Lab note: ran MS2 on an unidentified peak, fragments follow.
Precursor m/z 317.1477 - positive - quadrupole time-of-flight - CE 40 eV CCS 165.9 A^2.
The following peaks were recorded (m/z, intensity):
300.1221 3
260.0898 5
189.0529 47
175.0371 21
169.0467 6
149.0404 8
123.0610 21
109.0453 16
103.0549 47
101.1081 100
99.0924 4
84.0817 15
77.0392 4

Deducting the [M+H]+ adduct from the precursor gives 317.1477 - 1.0073 = 316.1404 Da.
Formula: C15H19F3N2O2, +1.8 ppm, RDBE 6 (one of 42 candidates at 10 ppm).
Peak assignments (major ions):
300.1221 C15H17F3NO2+, loss of ammonia (H3N)
260.0898 C12H13F3NO2+, loss of C3H7N
189.0529 C9H8F3O+, loss of C6H12N2O
175.0371 C8H6F3O+, loss of C7H14N2O
101.1081 C5H13N2+, loss of C10H7F3O2
99.0924 C5H11N2+, loss of C10H9F3O2
84.0817 C5H10N+, loss of C10H10F3NO2
Suggested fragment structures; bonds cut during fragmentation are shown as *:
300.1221 *CCN(C(=O)CCc1ccccc1OC(F)(F)F)C(C)C*
189.0529 *CCc1ccccc1OC(F)(F)F
175.0371 *Cc1ccccc1OC(F)(F)F
101.1081 *N1CCNCC1C
The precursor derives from 1-(2-methylpiperazin-1-yl)-3-[2-(trifluoromethoxy)phenyl]propan-1-one (C15H19F3N2O2), SMILES C1(C)CNCCN1C(=O)CCc1ccccc1OC(F)(F)F.
